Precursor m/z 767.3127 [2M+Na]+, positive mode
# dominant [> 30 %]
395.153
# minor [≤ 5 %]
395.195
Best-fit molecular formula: C19H24N4O2S
Looking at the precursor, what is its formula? C38H48N8NaO4S2+
Instrument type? Bruker timsTOF Pro 2
CE: 40 eV
Collision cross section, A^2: 285.1
